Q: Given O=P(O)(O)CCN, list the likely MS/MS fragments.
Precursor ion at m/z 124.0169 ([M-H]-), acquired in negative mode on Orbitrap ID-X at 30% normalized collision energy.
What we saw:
strong (>30%): 78.9586
medium (5-30%): 106.9899 124.0164
weak (<5%): 94.9899
